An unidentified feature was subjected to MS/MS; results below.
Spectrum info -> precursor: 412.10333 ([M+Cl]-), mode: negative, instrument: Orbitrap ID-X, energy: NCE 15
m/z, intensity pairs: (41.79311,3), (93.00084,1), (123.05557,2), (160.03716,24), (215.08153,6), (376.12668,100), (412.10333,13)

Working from [M+Cl]-: M = 412.10333 - 34.9694 = 377.1339 Da.
Taking C19H18F3N3O2 from the 53 candidates at 5 ppm (-3.1 ppm error, RDBE 11).
Fragment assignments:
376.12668 C19H17F3N3O2-, loss of hydrogen chloride (ClH)
160.03716 C7H5F3N-, loss of C12H13ClN2O2
Structural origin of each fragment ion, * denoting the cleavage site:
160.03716 *Nc1ccccc1C(F)(F)F
Candidate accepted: c1ccc(N2CC(CNC(=O)Nc3ccccc3C(F)(F)F)CC2=O)cc1, C19H18F3N3O2.
Stereochemical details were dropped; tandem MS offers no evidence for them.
